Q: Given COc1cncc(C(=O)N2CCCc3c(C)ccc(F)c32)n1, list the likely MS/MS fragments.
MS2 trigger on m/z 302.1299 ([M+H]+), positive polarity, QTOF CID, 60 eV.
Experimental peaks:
strong (>30%): 109.040 164.087
medium (5-30%): 149.064 82.029 79.030 148.056 81.045 185.108 150.071 66.022 135.050 144.081 169.077 164.051 183.089 95.025
CCS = 166.2
